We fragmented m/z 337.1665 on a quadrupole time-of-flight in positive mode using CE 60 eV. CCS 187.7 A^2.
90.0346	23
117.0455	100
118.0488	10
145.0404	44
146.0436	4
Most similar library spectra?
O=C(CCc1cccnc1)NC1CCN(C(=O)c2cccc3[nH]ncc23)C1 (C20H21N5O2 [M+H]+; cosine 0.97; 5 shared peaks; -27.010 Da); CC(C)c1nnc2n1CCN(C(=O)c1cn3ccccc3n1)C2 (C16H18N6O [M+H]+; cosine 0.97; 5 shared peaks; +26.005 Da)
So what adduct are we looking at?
[M+H]+
What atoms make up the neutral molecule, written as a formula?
C19H20N4O2
Note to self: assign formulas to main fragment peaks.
145.0404 C8H5N2O+, 117.0455 C7H5N2+, 90.0346 C6H4N+
Fragment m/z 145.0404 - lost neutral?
C11H16N2O
Total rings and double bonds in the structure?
12
Structure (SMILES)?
COc1cccc(N2CCN(C(=O)c3ccc4[nH]cnc4c3)CC2)c1
